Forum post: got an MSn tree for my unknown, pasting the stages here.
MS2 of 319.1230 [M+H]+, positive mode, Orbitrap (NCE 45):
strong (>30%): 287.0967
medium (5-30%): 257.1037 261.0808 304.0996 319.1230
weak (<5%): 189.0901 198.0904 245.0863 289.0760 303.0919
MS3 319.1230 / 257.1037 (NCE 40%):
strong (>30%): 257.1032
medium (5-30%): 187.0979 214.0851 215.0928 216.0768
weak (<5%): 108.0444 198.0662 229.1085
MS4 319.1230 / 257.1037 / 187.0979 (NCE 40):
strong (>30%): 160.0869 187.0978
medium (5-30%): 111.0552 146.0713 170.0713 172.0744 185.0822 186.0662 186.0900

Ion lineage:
C15H19N4O2S+, minus C2H6S gives C13H13N4O2+
- What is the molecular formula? C15H18N4O2S
- Proposed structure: c1c(NC(C)=O)ccc(OC)c1Nc1nc(SC)ncc1C
